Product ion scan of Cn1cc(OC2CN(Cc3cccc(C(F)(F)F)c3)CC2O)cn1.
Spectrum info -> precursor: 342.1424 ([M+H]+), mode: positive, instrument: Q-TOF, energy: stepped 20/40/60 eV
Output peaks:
strong (>30%): 342.144 159.043
medium (5-30%): 228.100 226.085 188.069 109.046
weak (<5%): 244.095 139.036 119.030
